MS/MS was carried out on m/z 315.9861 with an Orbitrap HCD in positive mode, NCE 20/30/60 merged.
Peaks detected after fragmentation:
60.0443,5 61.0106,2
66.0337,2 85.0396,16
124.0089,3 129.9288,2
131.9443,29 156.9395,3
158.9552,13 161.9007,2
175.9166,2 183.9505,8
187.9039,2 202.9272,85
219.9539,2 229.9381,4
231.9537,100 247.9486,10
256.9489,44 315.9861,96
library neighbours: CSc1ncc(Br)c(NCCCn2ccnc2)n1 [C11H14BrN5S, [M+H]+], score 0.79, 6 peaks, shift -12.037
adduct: [M+H]+
formula: C9H10BrN5OS
fragments: 231.9537 C6H7BrN3S+, 202.9272 C5H4BrN2S+, 183.9505 C5H3BrN3+, 158.9552 C4H4BrN2+, 85.0396 C3H5N2O+
name: 5-bromo-N-[(5-methyl-1,3,4-oxadiazol-2-yl)methyl]-2-(methylsulfanyl)pyrimidin-4-amine
smiles: CSc1ncc(Br)c(NCc2nnc(C)o2)n1
